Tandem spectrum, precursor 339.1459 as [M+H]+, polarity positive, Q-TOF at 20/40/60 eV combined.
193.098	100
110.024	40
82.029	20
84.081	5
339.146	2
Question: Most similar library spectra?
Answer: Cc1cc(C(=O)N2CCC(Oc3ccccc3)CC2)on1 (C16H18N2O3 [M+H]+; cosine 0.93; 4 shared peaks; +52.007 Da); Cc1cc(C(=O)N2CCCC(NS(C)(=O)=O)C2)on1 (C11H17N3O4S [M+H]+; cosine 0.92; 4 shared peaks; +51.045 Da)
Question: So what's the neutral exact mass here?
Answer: 338.1379
Question: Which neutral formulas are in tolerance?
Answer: C17H26Cl2F2 (+2.0 ppm), C18H18N4O3 (+2.2 ppm), C14H23FO8 (+2.7 ppm), C15H22N4O3S (-7.8 ppm), C11H23FN6OS2 (+8.1 ppm); 53 CHNOPSFCl formulas within 10 ppm
Question: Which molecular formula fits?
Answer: C18H18N4O3
Question: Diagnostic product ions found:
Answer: 84.081 = tetrahydropyridinium (piperidine type)
Question: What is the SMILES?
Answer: Cc1cc(C(=O)N2CCCCC2c2nc(-c3ccccc3)no2)on1
